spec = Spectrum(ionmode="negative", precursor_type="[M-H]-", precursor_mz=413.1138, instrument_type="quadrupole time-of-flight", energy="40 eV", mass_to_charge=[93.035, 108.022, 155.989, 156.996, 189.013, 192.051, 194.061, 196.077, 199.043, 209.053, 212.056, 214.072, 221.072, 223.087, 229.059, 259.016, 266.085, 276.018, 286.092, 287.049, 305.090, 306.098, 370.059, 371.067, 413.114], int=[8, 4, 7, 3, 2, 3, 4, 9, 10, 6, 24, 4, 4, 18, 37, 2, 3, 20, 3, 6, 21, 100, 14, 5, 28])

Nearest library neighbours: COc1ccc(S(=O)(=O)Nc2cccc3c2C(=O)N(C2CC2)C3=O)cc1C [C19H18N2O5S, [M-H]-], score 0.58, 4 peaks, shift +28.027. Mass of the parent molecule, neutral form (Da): 414.1225. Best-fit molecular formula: C19H21F3N2O3S. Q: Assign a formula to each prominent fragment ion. 287.049 C14H11N2O3S-; 199.043 C9H11O3S-; 155.989 C6H4O3S-; 93.035 C6H5O-. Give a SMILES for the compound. CC(C)Oc1ccc(S(=O)(=O)Nc2cccc3c2CN(CC(F)(F)F)C3)cc1. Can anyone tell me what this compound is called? 4-(propan-2-yloxy)-N-[2-(2,2,2-trifluoroethyl)-2,3-dihydro-1H-isoindol-4-yl]benzene-1-sulfonamide.
